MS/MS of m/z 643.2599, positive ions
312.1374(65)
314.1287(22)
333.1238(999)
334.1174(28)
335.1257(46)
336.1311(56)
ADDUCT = [2M+Na]+
FORMULA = C15H22N2O3S
INSTRUMENT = Bruker timsTOF Pro 2
COLLISION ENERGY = 20 eV
CCS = 248.6
